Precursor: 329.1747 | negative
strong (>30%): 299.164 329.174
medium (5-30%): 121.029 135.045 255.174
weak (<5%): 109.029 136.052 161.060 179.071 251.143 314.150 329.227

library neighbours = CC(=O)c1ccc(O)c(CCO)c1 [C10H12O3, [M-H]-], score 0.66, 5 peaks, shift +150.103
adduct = [M-H]-
formula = C20H26O4
precursor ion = C20H25O4-
class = Diarylheptanoids / Linear diarylheptanoids
np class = Shikimates and Phenylpropanoids > Diarylheptanoids > Linear diarylheptanoids
groups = phenol, alcohol, methoxy, benzene ring
smiles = COc1cc(CCC(O)CC(O)CCc2ccccc2)ccc1O
name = 1-(4-hydroxy-3-methoxyphenyl)-7-phenylheptane-3,5-diol
instrument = Orbitrap ID-X
collision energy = stepped or merged NCE 20/30/60
